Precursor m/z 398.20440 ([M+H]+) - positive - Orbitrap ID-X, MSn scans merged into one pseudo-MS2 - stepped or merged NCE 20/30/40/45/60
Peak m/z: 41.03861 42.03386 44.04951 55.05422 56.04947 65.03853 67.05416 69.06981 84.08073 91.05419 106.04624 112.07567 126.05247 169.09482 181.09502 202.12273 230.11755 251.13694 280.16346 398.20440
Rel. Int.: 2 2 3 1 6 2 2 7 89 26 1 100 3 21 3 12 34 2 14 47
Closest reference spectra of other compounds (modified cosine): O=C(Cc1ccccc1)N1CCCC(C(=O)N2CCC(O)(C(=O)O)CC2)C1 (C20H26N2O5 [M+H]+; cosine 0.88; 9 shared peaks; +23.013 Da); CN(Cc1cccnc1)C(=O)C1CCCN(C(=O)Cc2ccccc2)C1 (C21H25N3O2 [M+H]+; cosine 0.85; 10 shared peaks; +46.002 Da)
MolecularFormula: C20H26F3N3O2
Product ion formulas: 280.16346 C12H21F3N3O+; 230.11755 C14H16NO2+; 202.12273 C13H16NO+; 169.09482 C6H12F3N2+; 112.07567 C6H10NO+; 91.05419 C7H7+; 84.08073 C5H10N+; 69.06981 C5H9+
DBE: 8
Connectivity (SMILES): O=C(Cc1ccccc1)N1CCCC(C(=O)N2CCN(CC(F)(F)F)CC2)C1
Identity: 2-phenyl-1-{3-[4-(2,2,2-trifluoroethyl)piperazine-1-carbonyl]piperidin-1-yl}ethan-1-one
